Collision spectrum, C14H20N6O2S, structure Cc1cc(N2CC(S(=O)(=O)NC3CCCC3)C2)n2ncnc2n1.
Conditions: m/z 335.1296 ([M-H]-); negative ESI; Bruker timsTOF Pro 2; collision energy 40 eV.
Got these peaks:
83.037:6 105.046:3 108.081:12 110.099:6 133.054:3 144.044:4 147.056:14 147.067:5 148.044:13 148.063:38 172.063:11 174.080:9 186.067:13 192.011:2 193.015:3 199.070:6 201.089:45 202.097:100 227.107:2 271.168:41
CCS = 185.7
